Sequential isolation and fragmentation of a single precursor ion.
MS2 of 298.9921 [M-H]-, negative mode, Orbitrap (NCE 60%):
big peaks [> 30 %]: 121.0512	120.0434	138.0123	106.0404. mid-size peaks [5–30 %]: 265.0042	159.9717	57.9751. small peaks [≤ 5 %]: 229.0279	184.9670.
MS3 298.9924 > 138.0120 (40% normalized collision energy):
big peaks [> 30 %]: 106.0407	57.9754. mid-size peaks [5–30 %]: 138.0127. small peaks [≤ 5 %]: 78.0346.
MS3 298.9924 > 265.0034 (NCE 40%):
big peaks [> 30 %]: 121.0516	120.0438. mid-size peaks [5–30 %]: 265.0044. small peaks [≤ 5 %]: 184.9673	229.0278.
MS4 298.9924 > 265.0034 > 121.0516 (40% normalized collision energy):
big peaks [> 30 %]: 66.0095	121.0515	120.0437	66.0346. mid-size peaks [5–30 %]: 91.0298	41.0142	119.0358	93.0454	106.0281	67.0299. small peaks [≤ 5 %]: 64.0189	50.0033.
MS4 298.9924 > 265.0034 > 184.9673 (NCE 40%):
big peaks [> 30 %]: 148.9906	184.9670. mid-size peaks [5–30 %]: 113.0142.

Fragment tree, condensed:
C11H9Cl2N4S- -(C4H4ClN3S)-> C7H5ClN-
C11H9Cl2N4S- -(H2S)-> C11H7Cl2N4- -(C6H2Cl2)-> C5H5N4-
C11H9Cl2N4S- -(H2S)-> C11H7Cl2N4- -(C4H4N2)-> C7H3Cl2N2-
Formula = C11H10Cl2N4S
Smiles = Cc1cc2n(n1)SC(Nc1cc(Cl)ccc1Cl)N2
